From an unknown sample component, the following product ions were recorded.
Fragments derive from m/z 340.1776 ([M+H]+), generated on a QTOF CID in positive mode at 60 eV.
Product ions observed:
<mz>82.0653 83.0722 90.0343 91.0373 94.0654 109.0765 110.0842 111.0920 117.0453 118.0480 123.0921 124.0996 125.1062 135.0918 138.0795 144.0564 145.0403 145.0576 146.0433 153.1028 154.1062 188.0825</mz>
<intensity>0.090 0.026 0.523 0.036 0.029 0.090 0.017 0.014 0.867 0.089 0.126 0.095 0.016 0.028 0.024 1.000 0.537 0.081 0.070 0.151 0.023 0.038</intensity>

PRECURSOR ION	C18H22N5O2+
FRAGMENTS	145.0403 C8H5N2O+; 144.0564 C8H6N3+; 117.0453 C7H5N2+
FORMULA	C18H21N5O2
SMILES	c1(C)c(C2COCCN2C(=O)c2cccc3cn[nH]c23)c(C)nn1C
